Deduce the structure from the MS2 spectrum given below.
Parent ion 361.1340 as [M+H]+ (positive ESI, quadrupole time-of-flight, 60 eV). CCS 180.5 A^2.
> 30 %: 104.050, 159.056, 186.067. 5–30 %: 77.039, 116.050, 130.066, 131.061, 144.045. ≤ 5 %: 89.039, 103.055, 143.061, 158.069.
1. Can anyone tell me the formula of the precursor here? C17H21N4O3S+
2. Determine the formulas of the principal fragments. 186.067 C10H8N3O+; 144.045 C9H6NO+; 116.050 C8H6N+; 104.050 C7H6N+; 77.039 C6H5+
3. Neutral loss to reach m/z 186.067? C7H13NO2S
4. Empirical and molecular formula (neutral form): C17H20N4O3S
5. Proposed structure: Cc1ccc(-n2cnnc2)c(C(=O)N2CCC3CCC(C2)S3(=O)=O)c1
